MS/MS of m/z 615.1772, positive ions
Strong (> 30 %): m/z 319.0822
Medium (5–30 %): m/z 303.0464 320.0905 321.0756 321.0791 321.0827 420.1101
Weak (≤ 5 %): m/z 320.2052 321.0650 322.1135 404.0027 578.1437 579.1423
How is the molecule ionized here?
[2M+Na]+
State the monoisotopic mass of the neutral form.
296.0928
What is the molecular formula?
C14H17ClN2O3
Which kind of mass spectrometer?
Bruker timsTOF Pro 2
CE:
20/40/60 eV combined
Collision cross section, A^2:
224.0
